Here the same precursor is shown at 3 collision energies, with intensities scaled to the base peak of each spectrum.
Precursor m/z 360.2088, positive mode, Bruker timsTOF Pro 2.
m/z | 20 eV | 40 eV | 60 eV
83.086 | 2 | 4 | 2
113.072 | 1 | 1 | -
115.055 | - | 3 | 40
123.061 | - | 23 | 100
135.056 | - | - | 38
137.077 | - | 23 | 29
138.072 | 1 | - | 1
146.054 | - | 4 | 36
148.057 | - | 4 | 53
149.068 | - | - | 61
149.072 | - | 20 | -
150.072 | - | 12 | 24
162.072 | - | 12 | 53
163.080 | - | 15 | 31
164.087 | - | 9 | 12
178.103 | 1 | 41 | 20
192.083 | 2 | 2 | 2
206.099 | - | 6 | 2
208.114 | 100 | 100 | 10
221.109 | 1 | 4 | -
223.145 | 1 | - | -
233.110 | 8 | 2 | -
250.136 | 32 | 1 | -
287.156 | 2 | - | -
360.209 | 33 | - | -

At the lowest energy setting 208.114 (C12H15FNO+) is the base peak; at the highest, 123.061 (C8H8F+) is.
ADDUCT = [M+H]+
FORMULA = C20H26FN3O2
SMILES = Cc1cc(C2CN(Cc3noc(C4CCCCC4)n3)CCO2)ccc1F
